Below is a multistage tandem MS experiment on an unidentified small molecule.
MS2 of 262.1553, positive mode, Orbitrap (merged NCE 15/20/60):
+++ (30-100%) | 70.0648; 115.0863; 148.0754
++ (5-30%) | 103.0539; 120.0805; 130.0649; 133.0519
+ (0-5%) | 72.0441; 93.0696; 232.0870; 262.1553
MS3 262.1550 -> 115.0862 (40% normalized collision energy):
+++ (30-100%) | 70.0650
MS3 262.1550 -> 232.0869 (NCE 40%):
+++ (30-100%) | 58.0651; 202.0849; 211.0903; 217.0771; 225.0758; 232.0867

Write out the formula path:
C14H20N3O2+ -(C9H9NO)-> C5H11N2O+
Precursor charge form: [M+H]+
Deduce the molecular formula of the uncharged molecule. C14H19N3O2
What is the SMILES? O=C(NC1CCCc2[nH]c(=O)ccc21)C1CCCN1
